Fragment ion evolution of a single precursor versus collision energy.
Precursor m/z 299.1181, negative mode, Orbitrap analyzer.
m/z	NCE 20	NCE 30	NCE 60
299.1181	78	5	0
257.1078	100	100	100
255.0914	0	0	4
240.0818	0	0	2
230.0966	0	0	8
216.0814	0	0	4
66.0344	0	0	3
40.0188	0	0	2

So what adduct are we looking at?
[M-H]-
Fragmentation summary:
257.1078 C18H13N2-
Formula:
C20H16N2O
What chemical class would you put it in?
Carbazoles
Which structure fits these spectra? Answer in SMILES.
CC(=O)Nc1ccccc1-c1cccc2c1[nH]c1ccccc12
Substance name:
GeA-69
